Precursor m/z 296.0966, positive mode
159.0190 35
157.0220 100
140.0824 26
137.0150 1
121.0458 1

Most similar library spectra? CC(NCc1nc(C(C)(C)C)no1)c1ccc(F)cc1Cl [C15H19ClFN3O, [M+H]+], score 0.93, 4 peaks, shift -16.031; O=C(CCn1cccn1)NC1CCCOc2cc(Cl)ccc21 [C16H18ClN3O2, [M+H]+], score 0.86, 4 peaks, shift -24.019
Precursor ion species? [M+H]+
MolecularFormula: C14H15ClFN3O
Report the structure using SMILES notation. CC(NCc1noc(C2CC2)n1)c1ccc(F)cc1Cl
MS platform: Bruker timsTOF Pro 2
Collision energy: 20 eV
Collision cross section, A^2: 167.6
